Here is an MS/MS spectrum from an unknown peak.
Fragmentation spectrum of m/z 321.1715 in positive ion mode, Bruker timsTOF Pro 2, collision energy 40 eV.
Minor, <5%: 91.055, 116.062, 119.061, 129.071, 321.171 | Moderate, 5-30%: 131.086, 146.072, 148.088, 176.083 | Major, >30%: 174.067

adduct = [M+H]+
neutral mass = 320.1637
precursor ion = C19H21N4O+
fragments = 176.083 C9H10N3O+, 174.067 C9H8N3O+, 148.088 C8H10N3+, 146.072 C8H8N3+, 131.086 C10H11+
diagnostic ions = 91.055 = benzyl/tropylium
formula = C19H20N4O
rdbe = 12
groups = amide; benzene ring; pyridine; pyrrolidine; pyrazole
smiles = Cc1nn(C)c2ncc(C(=O)N3CCC(c4ccccc4)C3)cc12
